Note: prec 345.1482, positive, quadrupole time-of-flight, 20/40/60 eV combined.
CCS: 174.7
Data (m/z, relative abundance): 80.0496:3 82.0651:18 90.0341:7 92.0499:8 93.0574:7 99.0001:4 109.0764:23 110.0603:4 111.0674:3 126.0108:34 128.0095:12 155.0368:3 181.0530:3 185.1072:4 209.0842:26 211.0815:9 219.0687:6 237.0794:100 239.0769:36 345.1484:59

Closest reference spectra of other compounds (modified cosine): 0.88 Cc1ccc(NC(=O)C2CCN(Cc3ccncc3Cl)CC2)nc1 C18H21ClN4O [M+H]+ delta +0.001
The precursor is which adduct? [M+H]+
Candidate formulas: C18H21ClN4O (+1.6 ppm), C15H21FN2O6 (+7.4 ppm), C15H31Cl2O2P (-8.6 ppm); 70 CHNOPSFCl formulas within 10 ppm
Formula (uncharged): C18H21ClN4O
Note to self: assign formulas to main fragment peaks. 237.0794 C12H14ClN2O+; 209.0842 C11H14ClN2+; 126.0108 C6H5ClN+; 109.0764 C6H9N2+; 93.0574 C6H7N+; 92.0499 C6H6N+; 90.0341 C6H4N+; 82.0651 C5H8N+
What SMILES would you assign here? Cc1ccnc(NC(=O)C2CCN(Cc3ccncc3Cl)CC2)c1
